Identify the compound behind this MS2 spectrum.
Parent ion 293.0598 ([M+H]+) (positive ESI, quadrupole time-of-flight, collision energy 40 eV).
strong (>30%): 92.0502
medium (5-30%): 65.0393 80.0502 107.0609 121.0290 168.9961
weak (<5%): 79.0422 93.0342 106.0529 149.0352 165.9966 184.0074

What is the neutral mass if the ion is [M+H]+? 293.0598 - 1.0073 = 292.0525 Da.
Elemental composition C13H12N2O4S (+2.6 ppm, RDBE 9), picked from 61 formulas within 10 ppm.
Product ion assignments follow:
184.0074 C7H6NO3S+, loss of C6H7NO
168.9961 C7H5O3S+, loss of C6H8N2O
121.0290 C7H5O2+, loss of C6H8N2O2S
107.0609 C6H7N2+, loss of C7H6O4S
106.0529 C6H6N2+, loss of C7H7O4S
92.0502 C6H6N+, loss of C7H7NO4S
80.0502 C5H6N+, loss of C8H7NO4S
79.0422 C5H5N+, loss of C8H8NO4S
This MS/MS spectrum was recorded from O=C(O)c1ccc(S(=O)(=O)NCc2ccccn2)cc1, which has the formula C13H12N2O4S.
